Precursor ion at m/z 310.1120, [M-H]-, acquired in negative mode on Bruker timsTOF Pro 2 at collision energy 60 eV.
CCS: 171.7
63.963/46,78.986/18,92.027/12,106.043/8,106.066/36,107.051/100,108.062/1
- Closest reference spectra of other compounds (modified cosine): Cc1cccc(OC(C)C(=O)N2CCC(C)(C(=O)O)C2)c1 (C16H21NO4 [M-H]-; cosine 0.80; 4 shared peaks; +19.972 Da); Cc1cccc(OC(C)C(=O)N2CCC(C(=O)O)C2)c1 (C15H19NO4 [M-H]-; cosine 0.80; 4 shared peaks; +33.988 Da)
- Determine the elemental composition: C15H21NO4S
- Ion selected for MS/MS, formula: C15H20NO4S-
- Determine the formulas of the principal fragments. 107.051 C7H7O-, 106.066 C7H8N-, 106.043 C7H6O-, 92.027 C6H4O-, 78.986 CH3O2S-, 63.963 O2S-
- What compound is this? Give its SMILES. Cc1cccc(OC(C)C(=O)NC2(C)CCS(=O)(=O)C2)c1
